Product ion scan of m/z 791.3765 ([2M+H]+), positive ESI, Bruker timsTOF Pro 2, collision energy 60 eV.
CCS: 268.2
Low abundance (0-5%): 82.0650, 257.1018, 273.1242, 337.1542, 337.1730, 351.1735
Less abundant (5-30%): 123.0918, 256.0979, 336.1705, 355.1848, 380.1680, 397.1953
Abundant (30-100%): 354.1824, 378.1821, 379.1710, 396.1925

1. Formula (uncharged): C22H25N3O4
2. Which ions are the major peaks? 396.1925 C22H26N3O4+; 378.1821 C22H24N3O3+; 354.1824 C20H24N3O3+
3. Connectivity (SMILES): O=C1CC2CCC(CN1)N2C(=O)c1ccc2c(c1)C(=O)N(C1CCCCC1)C2=O
